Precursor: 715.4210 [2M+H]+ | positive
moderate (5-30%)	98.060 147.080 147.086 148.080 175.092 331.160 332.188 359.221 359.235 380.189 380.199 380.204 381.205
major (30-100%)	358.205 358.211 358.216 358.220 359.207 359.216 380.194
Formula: C20H27N3O3
Smiles: CCCc1ccc(C(=O)N2CCC(NC(=O)C3CCCC(=O)N3)C2)cc1
Name: (2R)-6-oxo-N-[(3S)-1-(4-propylbenzoyl)pyrrolidin-3-yl]piperidine-2-carboxamide
Instrument: Bruker timsTOF Pro 2
Collision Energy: 40 eV
Ccs: 260.3
